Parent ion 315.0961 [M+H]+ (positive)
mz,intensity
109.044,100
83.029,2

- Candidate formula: C17H15FN2OS
- Determine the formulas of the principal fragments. 109.044 C7H6F+
- Fingerprint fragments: 109.044 = fluorobenzyl
- What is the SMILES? O=c1c2c3c(sc2ncn1Cc1ccc(F)cc1)CCCC3
- Instrument: Orbitrap ID-X
- Which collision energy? 60% (normalized)
